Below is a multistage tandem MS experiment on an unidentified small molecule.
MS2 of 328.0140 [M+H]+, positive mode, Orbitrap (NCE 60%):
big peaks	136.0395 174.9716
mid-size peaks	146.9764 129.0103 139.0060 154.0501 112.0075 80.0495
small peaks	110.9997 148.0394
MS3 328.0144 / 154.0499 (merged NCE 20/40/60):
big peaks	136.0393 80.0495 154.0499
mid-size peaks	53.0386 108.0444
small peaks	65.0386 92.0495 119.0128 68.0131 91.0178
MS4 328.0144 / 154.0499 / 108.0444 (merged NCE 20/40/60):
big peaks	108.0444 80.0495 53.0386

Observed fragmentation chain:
C14H12Cl2NO4+, minus C7H4Cl2O gives C7H8NO3+, minus CH2O2 gives C6H6NO+
1. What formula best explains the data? C14H11Cl2NO4
2. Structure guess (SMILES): O=C(O)c1ccc(NCc2cc(Cl)cc(Cl)c2O)cc1O
